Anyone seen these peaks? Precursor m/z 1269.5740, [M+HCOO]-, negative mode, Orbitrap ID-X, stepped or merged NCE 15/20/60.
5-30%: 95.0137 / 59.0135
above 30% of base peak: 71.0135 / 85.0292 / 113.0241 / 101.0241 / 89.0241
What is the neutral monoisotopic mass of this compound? 1224.5775. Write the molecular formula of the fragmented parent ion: C58H93O30-. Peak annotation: 113.0241 C5H5O3-, 85.0292 C4H5O2-, 71.0135 C3H3O2-. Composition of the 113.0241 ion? C5H5O3-. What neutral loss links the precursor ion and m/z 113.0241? C53H88O27. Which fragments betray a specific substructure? 113.0241 = hexuronic-acid or hexose ring fragment; 59.0135 = acetate or sugar cross-ring ion. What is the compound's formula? C57H92O28. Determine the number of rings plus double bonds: 12. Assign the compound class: Lipids and lipid-like molecules > Steroids and steroid derivatives > Steroidal glycosides. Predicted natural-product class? Terpenoids > Steroids. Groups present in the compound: alcohol, glycoside, steroid-type tetracycle. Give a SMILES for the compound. OC1C(OCC2(C)CCC3(OC4CC5C6CC=C7CC(OC8OC(CO)C(OC9OC(C)C(O)C(O)C9O)C(O)C8OC8OC(CO)C(O)C(OC9OC(CO)C(O)C(O)C9O)C8O)CCC7(C)C6CCC5(C)C4C3C)O2)OC(CO)C(O)C1O.
